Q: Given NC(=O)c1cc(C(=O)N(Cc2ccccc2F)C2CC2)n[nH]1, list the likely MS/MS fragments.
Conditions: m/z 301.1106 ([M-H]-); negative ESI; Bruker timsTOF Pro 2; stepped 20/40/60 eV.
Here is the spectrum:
mz,intensity,formula
301.111,39,C15H14FN4O2-
281.105,53,C15H13N4O2-
263.094,40,C15H11N4O-
240.065,9,C12H8N4O2-
238.099,66,C14H12N3O-
226.062,100,C12H8N3O2-
220.087,28,C14H10N3-
197.060,13,
183.056,46,
182.048,6,
155.060,5,
110.036,4,C4H4N3O-
